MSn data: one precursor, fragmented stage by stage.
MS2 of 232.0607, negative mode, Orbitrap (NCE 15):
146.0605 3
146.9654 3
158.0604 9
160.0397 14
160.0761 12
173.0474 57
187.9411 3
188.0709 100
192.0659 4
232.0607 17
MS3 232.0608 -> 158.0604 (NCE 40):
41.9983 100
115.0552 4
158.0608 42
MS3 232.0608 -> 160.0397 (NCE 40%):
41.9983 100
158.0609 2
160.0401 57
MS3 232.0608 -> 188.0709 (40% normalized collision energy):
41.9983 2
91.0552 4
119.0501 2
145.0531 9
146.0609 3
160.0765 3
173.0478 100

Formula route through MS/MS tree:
C12H10NO4- -(C2H2O3)-> C10H8NO-
C12H10NO4- -(C3H4O2)-> C9H6NO2-
C12H10NO4- -(CO2)-> C11H10NO2-
1. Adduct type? [M-H]-
2. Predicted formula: C12H11NO4
3. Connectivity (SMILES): C1(=O)c2cc(C)ccc2C(=O)N1C(C)C(=O)O
